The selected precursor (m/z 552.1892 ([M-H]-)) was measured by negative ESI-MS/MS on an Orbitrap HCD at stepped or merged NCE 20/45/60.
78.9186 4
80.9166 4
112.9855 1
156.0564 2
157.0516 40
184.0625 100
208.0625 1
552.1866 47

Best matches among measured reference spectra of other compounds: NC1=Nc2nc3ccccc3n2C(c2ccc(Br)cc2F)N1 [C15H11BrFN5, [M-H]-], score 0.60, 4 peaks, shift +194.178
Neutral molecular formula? C26H23F4N9O
Major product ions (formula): 184.0625 C9H6N5-, 157.0516 C8H5N4-
Report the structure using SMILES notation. N#CCC1(n2cc(-c3ncnc4[nH]ccc34)cn2)CN(C2CCN(C(=O)c3ccnc(C(F)(F)F)c3F)CC2)C1
Identified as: Itacitinib
